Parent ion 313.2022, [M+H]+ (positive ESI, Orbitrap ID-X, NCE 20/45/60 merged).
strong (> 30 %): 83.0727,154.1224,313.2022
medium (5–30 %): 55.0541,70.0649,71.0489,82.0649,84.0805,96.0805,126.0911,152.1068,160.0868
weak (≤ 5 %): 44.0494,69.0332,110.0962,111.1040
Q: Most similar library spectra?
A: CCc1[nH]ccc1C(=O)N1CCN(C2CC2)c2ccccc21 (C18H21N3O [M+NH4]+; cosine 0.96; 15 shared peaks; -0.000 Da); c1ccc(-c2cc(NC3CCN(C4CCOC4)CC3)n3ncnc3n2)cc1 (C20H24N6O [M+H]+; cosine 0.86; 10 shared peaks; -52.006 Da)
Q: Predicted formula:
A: C18H24N4O
Q: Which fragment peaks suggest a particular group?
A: 84.0805 = tetrahydropyridinium (piperidine type)
Q: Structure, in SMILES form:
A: C1CC(Nc2ncnc3ccc(C)cc23)CCN1C1CCOC1
Q: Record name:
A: 6-methyl-N-[1-(oxolan-3-yl)piperidin-4-yl]quinazolin-4-amine
